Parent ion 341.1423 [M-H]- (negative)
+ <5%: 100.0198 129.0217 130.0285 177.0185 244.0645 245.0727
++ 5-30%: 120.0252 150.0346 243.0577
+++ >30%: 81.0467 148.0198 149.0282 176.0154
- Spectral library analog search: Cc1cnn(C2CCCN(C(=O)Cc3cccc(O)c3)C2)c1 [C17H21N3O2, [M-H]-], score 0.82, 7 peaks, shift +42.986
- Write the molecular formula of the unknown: C18H19FN4O2
- Proposed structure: COc1ccc(F)c2[nH]c(C(=O)N3CCC(n4cc(C)cn4)C3)cc12
- MS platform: Bruker timsTOF Pro 2
- Energy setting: 60 eV
- CCS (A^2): 184.5
